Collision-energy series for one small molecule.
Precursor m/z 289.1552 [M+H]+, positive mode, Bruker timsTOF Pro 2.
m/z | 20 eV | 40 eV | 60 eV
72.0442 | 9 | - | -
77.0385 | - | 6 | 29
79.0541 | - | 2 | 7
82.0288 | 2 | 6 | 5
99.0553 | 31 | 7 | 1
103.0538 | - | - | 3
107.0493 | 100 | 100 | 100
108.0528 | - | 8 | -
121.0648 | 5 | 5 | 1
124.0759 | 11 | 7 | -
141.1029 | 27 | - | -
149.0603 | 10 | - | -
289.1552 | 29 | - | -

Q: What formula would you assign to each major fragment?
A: 141.1029 C7H13N2O+; 124.0759 C7H10NO+; 107.0493 C7H7O+; 99.0553 C4H7N2O+; 77.0385 C6H5+
Q: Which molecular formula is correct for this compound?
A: C16H20N2O3
Q: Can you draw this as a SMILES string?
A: CC(C)c1cc(CNC(=O)CCc2ccc(O)cc2)on1
